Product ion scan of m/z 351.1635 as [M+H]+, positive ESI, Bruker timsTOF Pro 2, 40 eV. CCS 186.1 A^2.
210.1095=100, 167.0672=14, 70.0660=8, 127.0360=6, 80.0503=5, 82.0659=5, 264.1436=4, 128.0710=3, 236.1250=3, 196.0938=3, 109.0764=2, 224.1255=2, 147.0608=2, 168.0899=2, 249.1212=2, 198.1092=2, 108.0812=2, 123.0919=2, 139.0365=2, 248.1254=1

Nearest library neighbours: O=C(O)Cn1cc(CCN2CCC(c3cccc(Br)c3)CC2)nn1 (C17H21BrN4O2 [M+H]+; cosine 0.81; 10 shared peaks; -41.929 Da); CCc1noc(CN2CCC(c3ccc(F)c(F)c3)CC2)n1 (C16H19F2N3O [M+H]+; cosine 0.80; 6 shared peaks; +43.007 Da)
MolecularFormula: C17H20F2N4O2
Assign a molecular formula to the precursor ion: C17H21F2N4O2+
Unsaturation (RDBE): 9
Top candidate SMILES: O=C(O)Cn1cc(CCN2CCC(c3cccc(F)c3F)CC2)nn1
